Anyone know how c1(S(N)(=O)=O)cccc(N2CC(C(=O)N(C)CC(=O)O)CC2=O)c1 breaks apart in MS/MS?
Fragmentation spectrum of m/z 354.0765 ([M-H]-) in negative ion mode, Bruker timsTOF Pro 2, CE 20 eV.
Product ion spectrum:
strong (>30%):
310.0868 [C13H16N3O4S-] 354.0764 [C14H16N3O6S-]
medium (5-30%):
183.0237 [C7H7N2O2S-] 197.0026 [C7H5N2O3S-] 237.0345 [C10H9N2O3S-] 265.0292 [C11H9N2O4S-]
weak (<5%):
336.0661 [C14H14N3O5S-]
CCS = 174.0
